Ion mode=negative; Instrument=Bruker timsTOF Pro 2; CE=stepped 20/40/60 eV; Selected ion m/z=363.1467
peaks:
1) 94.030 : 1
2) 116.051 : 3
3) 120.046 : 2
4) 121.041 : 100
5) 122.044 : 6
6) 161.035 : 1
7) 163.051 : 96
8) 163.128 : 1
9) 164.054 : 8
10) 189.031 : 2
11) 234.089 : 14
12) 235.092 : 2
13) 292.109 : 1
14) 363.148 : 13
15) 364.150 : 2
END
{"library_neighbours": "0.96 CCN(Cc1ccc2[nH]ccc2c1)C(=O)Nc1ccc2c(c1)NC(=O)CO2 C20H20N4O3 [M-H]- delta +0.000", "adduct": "[M-H]-", "formula": "C20H20N4O3", "precursor_ion": "C20H19N4O3-", "smiles": "CCN(Cc1ccc2[nH]ccc2c1)C(=O)Nc1ccc2c(c1)OCC(=O)N2", "name": "3-ethyl-3-[(1H-indol-5-yl)methyl]-1-(3-oxo-3,4-dihydro-2H-1,4-benzoxazin-7-yl)urea"}
